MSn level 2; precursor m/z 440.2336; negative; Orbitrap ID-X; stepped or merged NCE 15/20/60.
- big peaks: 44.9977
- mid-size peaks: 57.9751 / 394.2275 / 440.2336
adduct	[M+HCOO]-
formula	C19H33N5O2S
fragments	394.2275 C19H32N5O2S-
rdbe	6
smiles	CC(C)(C)c1nnc(CNC(=O)NCC2(N3CCOCC3)CCCCC2)s1
